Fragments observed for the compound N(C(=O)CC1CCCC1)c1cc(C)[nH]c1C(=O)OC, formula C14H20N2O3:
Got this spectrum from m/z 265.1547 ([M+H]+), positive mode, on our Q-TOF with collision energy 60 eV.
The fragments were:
<mz_values>68.049 78.034 83.085 95.061 123.056</mz_values>
<intensity_values>11 8 4 100 29</intensity_values>
<ion>"C4H6N+" "C5H4N+" "C6H11+" "C5H7N2+" "C6H7N2O+"</ion>
